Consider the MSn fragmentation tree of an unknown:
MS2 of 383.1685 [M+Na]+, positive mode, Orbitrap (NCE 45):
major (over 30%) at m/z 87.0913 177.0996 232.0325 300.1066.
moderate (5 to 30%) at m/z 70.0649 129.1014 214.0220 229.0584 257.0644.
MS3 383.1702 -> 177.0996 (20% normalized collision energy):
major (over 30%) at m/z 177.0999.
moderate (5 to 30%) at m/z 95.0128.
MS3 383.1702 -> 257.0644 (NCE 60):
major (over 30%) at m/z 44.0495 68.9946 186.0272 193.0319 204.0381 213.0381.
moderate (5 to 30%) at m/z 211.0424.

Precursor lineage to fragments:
C18H24N4NaO4+ -(C10H10N2O3)-> C8H14N2NaO+
Q: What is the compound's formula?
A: C18H24N4O4
Q: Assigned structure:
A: NC(=O)COc1cccc(CNC(=O)N2CCCC2C(=O)NC2CC2)c1
